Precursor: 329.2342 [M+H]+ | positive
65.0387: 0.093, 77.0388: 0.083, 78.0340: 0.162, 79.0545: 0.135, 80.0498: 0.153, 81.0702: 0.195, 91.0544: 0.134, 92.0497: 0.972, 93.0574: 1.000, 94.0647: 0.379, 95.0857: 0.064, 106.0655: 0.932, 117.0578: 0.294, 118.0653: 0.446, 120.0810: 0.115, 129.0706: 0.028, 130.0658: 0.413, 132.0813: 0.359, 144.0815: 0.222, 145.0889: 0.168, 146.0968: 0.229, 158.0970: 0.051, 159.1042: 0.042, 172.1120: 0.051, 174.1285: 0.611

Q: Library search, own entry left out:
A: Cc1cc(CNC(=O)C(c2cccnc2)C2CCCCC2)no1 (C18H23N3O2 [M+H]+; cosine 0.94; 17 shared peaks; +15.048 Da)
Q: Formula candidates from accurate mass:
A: C19H28N4O (+1.9 ppm), C9H26F2N10O (+3.1 ppm), C17H33N2O2P (-3.2 ppm), C9H29FN10S (-3.7 ppm), C18H32O5 (+5.9 ppm); 13 CHNOPSFCl formulas within 10 ppm
Q: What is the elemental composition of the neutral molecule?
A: C19H28N4O
Q: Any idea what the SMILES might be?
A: CC(C)Cc1noc(CNC(c2cccnc2)C2CCCCC2)n1
Q: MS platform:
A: Bruker timsTOF Pro 2
Q: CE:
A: 60 eV
Q: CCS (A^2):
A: 186.2
